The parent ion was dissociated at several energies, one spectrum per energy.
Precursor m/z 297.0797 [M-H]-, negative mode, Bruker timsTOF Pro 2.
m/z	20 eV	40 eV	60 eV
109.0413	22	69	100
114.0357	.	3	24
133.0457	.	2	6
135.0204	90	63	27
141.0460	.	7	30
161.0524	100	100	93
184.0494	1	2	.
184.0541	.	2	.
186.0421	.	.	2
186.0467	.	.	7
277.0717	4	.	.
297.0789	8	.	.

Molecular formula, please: C15H11FN4O2. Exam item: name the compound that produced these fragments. 3-(2-fluorophenyl)-N-(3-hydroxypyridin-2-yl)-1H-pyrazole-4-carboxamide. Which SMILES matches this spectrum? O=C(Nc1ncccc1O)c1c[nH]nc1-c1ccccc1F.
